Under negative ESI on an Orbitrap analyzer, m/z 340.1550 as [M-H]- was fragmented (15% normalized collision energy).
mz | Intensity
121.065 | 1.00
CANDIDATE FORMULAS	C20H23NO4 (-1.3 ppm), C15H26F3NO2S (-4.0 ppm), C14H29Cl2N3O2 (-4.1 ppm); 22 CHNOPSFCl formulas within 5 ppm
FORMULA	C20H23NO4
FRAGMENTS	121.065 C8H9O-
SMILES	O=C(OC)c1cccc(NC(=O)CCCOc2ccc(C)cc2C)c1
NAME	methyl 3-{[4-(2,4-dimethylphenoxy)butanoyl]amino}benzoate
